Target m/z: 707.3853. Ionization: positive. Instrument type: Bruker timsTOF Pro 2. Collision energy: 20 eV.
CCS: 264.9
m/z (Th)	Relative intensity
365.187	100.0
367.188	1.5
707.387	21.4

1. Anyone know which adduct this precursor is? [2M+Na]+
2. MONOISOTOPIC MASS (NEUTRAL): 342.1977
3. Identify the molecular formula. C17H30N2O3S
4. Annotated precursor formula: C34H60N4NaO6S2+
